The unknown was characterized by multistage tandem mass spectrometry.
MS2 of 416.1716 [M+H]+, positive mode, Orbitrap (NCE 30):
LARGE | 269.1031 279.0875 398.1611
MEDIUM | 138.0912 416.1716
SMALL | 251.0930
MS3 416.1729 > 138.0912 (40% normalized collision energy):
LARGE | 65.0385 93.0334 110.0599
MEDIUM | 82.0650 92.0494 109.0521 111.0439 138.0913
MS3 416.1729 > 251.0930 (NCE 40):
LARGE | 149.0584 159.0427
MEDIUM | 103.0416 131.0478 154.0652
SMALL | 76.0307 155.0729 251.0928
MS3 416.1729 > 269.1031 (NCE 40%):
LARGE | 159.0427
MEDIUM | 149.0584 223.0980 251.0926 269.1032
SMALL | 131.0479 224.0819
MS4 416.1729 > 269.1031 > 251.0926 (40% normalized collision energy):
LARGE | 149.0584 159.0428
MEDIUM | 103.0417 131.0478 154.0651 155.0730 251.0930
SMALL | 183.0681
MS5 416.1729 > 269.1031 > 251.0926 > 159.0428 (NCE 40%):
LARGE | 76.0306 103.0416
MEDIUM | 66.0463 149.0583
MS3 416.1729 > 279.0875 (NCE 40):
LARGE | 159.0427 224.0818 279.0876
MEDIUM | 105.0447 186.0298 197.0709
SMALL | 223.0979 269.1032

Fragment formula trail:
C23H22N5O3+ -(C15H10N4O2)-> C8H12NO+
C23H22N5O3+ -(C9H11NO2)-> C14H11N4O+
C23H22N5O3+ -(C9H9NO)-> C14H13N4O2+ -(H2O)-> C14H11N4O+ -(C6H6N)-> C8H5N3O+
C23H22N5O3+ -(C8H11NO)-> C15H11N4O2+
FORMULA	C23H21N5O3
SMILES	CCOc1ccc(NC(=O)Cc2nnc3ccc(C(=O)Nc4ccccc4)cn23)cc1
NAME	3-{[(4-ETHOXYPHENYL)CARBAMOYL]METHYL}-N-PHENYL-[1,2,4]TRIAZOLO[4,3-A]PYRIDINE-6-CARBOXAMIDE
